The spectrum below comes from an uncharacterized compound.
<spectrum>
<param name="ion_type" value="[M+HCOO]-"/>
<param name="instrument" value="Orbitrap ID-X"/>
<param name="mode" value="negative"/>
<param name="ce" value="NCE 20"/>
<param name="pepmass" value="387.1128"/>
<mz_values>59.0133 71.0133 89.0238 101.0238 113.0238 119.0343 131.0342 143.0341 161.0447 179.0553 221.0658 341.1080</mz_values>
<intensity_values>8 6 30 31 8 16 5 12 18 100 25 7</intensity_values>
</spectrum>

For [M+HCOO]- the neutral molecule weighs 387.1128 - 44.9982 = 342.1146.
Considering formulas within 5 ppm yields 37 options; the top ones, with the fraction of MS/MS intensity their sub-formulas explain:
C9H22N6O4S2 +0.6 ppm, 97%
C13H23FO7S -0.7 ppm, 97%
C16H22O6S +2.6 ppm, 97%
C12H22O11 -4.7 ppm, 97%
Tied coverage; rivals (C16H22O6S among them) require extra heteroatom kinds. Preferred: C12H22O11, -4.7 ppm, RDBE 2.
Taking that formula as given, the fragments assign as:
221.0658 C8H13O7-, loss of C5H10O6
179.0553 C6H11O6-, loss of C7H12O7
161.0447 C6H9O5-, loss of C7H14O8
101.0238 C4H5O3-, loss of C9H18O10
89.0238 C3H5O3-, loss of C10H18O10
Each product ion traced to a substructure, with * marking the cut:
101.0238 *C(O)C(O)C(*)CO
Final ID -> OCC1OC(OCC2OC(O)(CO)C(O)C2O)C(O)C(O)C1O | C12H22O11
Any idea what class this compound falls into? Organooxygen compounds
